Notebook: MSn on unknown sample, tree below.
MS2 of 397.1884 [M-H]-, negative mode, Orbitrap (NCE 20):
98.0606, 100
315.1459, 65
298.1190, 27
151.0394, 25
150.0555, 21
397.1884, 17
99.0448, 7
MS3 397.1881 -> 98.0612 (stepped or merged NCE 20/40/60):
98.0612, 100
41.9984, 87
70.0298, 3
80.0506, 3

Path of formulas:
C21H25N4O4- -(C16H17N3O3)-> C5H8NO-
{"formula": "C21H26N4O4", "smiles": "COc1cccc(C(=O)NCC(=O)N2CCCCC2c2nnc(C3CCC3)o2)c1", "name": "N-{2-[2-(5-cyclobutyl-1,3,4-oxadiazol-2-yl)piperidin-1-yl]-2-oxoethyl}-3-methoxybenzamide"}
